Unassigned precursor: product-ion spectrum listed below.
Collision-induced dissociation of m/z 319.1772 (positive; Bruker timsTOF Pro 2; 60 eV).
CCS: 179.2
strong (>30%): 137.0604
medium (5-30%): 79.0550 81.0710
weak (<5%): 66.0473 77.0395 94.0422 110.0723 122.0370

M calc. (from [M+H]+): 319.1772 - 1.0073 = 318.1699 Da
Against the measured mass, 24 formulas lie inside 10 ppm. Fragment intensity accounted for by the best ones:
C9H22N10OS +0.1 ppm, 100%
C13H23FN4O4 -1.3 ppm, 100%
C16H22N4O3 +2.3 ppm, 100%
C14H27N2O4P -2.9 ppm, 100%
Equal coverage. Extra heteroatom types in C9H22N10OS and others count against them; C16H22N4O3 stands (+2.3 ppm, RDBE 8).
Identify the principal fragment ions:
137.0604 C8H9O2+, loss of C8H14N4O
81.0710 C6H9+, loss of C10H14N4O3
79.0550 C6H7+, loss of C10H16N4O3
77.0395 C6H5+, loss of C10H18N4O3
Each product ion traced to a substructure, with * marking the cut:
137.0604 *C(=O)c1cc(C)c(CC)o1
The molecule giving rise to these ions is CCc1oc(C(=O)N2CC(OC)CC2c2nncn2C)cc1C (C16H22N4O3).
